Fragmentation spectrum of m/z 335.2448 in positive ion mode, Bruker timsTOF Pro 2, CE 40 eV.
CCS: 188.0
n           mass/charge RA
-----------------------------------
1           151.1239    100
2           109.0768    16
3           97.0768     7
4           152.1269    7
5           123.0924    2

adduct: [M+H]+
formula: C18H30N4O2
precursor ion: C18H31N4O2+
fragments: 151.1239 C9H15N2+, 109.0768 C6H9N2+, 97.0768 C5H9N2+
rdbe: 6
smiles: Cn1cc(CN2CCN(C(=O)C3CCCO3)CC2)c(C(C)(C)C)n1
name: 1-[(3-tert-butyl-1-methyl-1H-pyrazol-4-yl)methyl]-4-(oxolane-2-carbonyl)piperazine
